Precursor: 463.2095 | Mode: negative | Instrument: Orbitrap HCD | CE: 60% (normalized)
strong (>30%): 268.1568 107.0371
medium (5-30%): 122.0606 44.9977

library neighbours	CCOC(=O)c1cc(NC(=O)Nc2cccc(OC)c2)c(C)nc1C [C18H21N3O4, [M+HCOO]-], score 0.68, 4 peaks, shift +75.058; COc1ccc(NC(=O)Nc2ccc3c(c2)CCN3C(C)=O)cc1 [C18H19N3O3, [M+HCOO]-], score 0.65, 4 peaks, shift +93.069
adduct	[M+HCOO]-
candidate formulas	C23H26N6O2 (-1.0 ppm), C13H32F2N8OS2 (+1.1 ppm), C13H32FN6O6P (+1.9 ppm), C16H31FN8S2 (+3.8 ppm), C21H31N4O3P (-5.0 ppm); 63 CHNOPSFCl formulas within 5 ppm
formula	C23H26N6O2
precursor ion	C24H27N6O4-
smiles	COc1ccccc1NC(=O)Nc1cccc(-c2ccc(N3CCN(C)CC3)nn2)c1
